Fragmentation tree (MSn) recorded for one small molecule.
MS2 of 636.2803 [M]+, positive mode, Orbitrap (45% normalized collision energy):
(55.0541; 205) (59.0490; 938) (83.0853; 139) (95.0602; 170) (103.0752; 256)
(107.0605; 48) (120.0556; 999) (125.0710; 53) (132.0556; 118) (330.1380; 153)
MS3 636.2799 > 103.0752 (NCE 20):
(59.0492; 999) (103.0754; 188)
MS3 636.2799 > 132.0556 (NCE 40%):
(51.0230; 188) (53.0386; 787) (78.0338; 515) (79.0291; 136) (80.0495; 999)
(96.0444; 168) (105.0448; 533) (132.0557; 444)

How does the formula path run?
C30H43ClN5O8+ -(C25H32ClN5O6)-> C5H11O2+
C30H43ClN5O8+ -(C23H37ClN2O8)-> C7H6N3+
What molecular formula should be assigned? C30H43ClN5O8+
SMILES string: COCCOCCOCCOCCOC(=O)OC[n+]1ccc(NC(=NCCCCCCOc2ccc(Cl)cc2)NC#N)cc1
Compound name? Teglarinad
